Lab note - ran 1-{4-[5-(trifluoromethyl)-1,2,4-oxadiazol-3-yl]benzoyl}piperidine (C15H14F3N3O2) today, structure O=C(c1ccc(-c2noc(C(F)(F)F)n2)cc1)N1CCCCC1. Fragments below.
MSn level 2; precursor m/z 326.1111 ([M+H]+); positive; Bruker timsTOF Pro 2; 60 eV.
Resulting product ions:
peak_mz;Rel. Int.;Ion
144.032;100;C8H4N2O+
116.037;89;C7H4N2+
241.025;62;
90.034;55;C6H4N+
135.036;24;
163.031;24;
130.031;24;
165.027;21;
Collision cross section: 175.3
